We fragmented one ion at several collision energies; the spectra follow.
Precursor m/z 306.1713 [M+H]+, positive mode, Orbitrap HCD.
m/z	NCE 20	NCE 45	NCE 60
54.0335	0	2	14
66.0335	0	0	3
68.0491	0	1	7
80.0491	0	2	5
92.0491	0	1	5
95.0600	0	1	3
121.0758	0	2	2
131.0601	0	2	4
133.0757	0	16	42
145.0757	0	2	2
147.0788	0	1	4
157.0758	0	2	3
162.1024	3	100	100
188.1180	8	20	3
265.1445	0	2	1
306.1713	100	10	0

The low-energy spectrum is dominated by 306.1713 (C18H20N5+), the high-energy spectrum by 162.1024 (C9H12N3+).
Fragments: 188.1180 C11H14N3+; 162.1024 C9H12N3+; 133.0757 C8H9N2+; 54.0335 C3H4N+
Formula: C18H19N5
Smiles: Cc1cc(N2CC(n3cnc4ccccc43)C2)nc(C2CC2)n1
